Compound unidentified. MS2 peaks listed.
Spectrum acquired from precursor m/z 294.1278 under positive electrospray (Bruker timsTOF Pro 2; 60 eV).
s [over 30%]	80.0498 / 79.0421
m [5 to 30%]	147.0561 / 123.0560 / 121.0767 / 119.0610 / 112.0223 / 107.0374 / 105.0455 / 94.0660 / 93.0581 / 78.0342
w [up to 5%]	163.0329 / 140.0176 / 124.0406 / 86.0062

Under [M+H]+, neutral M equals 294.1278 - 1.0073 = 293.1205 Da.
Against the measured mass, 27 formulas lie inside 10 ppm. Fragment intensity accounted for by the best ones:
C14H19N3O2S +2.5 ppm, 100%
C12H24NO3PS -3.2 ppm, 99%
C12H21FNO4P +4.4 ppm, 95%
C16H20ClNO2 +7.7 ppm, 92%
C14H19N3O2S was retained as the molecular formula: +2.5 ppm, RDBE 7, best fragment agreement.
Annotated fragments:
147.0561 C8H7N2O+, loss of C6H13NOS
119.0610 C7H7N2+, loss of C7H13NO2S
107.0374 C6H5NO+, loss of C8H15N2OS
80.0498 C5H6N+, loss of C9H14N2O2S
79.0421 C5H5N+, loss of C9H15N2O2S
Which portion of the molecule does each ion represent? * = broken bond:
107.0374 *C(=O)c1ccncc1
80.0498 *c1ccncc1
79.0421 *c1ccncc1
Conclusion: N-tert-butyl-3-(pyridine-4-carbonyl)-1,3-thiazolidine-4-carboxamide, C14H19N3O2S, CC(C)(C)NC(=O)C1CSCN1C(=O)c1ccncc1.
